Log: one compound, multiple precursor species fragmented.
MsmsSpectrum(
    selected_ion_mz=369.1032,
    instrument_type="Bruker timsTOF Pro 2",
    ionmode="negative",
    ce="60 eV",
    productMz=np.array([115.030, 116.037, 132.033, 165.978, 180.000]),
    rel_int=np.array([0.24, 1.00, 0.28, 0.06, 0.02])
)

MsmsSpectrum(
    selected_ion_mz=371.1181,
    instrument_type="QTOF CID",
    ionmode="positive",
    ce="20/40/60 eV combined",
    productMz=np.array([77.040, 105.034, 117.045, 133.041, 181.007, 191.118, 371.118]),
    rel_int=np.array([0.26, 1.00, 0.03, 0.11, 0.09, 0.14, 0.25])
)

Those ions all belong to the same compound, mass 370.1105 from 369.1032 as [M-H]-, 370.1108 from 371.1181 as [M+H]+.
Formula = C18H18N4O3S
Fragments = from the [M+H]+ precursor, 191.118 C11H15N2O+; 181.007 C7H5N2O2S+; 117.045 C7H5N2+; 105.034 C7H5O+; 77.040 C6H5+
Smiles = C1CN(S(=O)(=O)c2c[nH]c3ncccc23)CCN1C(=O)c1ccccc1
